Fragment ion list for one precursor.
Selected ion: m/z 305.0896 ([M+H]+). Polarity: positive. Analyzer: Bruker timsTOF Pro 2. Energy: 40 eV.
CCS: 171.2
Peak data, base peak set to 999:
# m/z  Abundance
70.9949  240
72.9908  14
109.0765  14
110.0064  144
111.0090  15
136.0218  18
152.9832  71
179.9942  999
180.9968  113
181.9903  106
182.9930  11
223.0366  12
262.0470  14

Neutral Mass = 304.0816
Precursor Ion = C14H17N4S2+
Fragments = 179.9942 C8H6NS2+, 110.0064 C5H4NS+
Formula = C14H16N4S2
Rdbe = 9
Groups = secondary amine; thiophene; pyrazole; thiazole
Smiles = Cc1cnn(CCNCc2csc(-c3cccs3)n2)c1
